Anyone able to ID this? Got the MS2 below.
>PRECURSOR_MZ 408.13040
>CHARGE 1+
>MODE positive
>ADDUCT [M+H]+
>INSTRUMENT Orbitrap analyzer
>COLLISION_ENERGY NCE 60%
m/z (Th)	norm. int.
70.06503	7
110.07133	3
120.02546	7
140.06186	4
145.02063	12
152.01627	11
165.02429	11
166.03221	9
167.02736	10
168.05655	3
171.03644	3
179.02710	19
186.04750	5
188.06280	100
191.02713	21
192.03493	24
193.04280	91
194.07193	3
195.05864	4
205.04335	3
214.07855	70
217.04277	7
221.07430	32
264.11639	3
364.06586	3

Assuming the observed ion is [M+H]+, M is 408.13040 - 1.0073 = 407.1231 Da.
How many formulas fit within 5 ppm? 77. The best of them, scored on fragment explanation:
C11H19FN9O5P +0.1 ppm, 96%
C19H23FN3O2PS -0.3 ppm, 98%
C18H19F2N5O2S +0.9 ppm, 99%
C15H20F3N5O3S -1.9 ppm, 99%
C15H23ClF5N3S +2.4 ppm, 97%
Fragment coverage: C18H19F2N5O2S equals C15H20F3N5O3S. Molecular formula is C18H19F2N5O2S (+0.9 ppm, RDBE 11).
Subformula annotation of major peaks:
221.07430 C11H13N2OS+, loss of C7H7F2N3O
214.07855 C9H10F2N3O+, loss of C9H10N2OS
193.04280 C9H9N2OS+, loss of C9H11F2N3O
191.02713 C9H7N2OS+, loss of C9H13F2N3O
188.06280 C7H8F2N3O+, loss of C11H12N2OS
179.02710 C8H7N2OS+, loss of C10H13F2N3O
145.02063 C5H3F2N2O+, loss of C13H17N3OS
Matched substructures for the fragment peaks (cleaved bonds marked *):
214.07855 *CCN(CC*)c1nc(C(F)F)cc(=O)[nH]1
193.04280 *N(*)c1nc2c(OCC)cccc2s1
191.02713 *N(*)c1nc2c(OCC)cccc2s1
145.02063 *c1nc(C(F)F)cc(=O)[nH]1
Result: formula C18H19F2N5O2S, SMILES N1(c2nc(C(F)F)cc(=O)[nH]2)CCN(c2nc3c(OCC)cccc3s2)CC1
